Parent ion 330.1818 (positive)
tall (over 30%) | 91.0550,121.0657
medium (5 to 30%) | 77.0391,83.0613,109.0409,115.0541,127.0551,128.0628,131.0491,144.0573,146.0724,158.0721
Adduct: [M+H]+. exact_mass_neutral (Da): 329.1739. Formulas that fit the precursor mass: C10H25ClFN7O2 (+0.9 ppm), C18H23N3O3 (+1.8 ppm), C10H28ClN7OS (-5.9 ppm), C14H29ClFNO4 (-7.3 ppm); 36 CHNOPSFCl formulas within 10 ppm. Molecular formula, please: C18H23N3O3. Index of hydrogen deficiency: 9. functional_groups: amide; methoxy; benzene ring; pyrazole. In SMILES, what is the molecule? COc1ccc(C(NC(=O)c2cn[nH]c2C)C2CCOCC2)cc1. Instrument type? Bruker timsTOF Pro 2. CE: 60 eV. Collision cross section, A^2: 193.1.
